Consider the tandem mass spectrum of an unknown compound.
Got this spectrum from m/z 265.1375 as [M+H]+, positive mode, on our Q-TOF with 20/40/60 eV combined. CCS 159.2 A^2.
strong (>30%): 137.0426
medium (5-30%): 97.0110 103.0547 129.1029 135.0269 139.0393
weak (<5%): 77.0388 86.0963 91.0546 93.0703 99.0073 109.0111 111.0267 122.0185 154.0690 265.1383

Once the [M+H]+ adduct is accounted for, M = 265.1375 - 1.0073 = 264.1302 Da.
How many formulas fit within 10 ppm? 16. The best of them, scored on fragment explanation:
C11H21FN2O2S -2.1 ppm, 24%
C14H20N2OS +2.2 ppm, 94%
C12H25O2PS -4.0 ppm, 12%
C7H17FN8S +8.1 ppm, 86%
Of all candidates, C14H20N2OS explains the product ions best (+2.2 ppm, RDBE 6).
Fragment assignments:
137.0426 C8H9S+, loss of C6H12N2O
135.0269 C8H7S+, loss of C6H14N2O
129.1029 C6H13N2O+, loss of C8H8S
97.0110 C5H5S+, loss of C9H16N2O
The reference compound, CC1(NC(=O)NC2CCCc3sccc32)CCC1, has the formula C14H20N2OS.
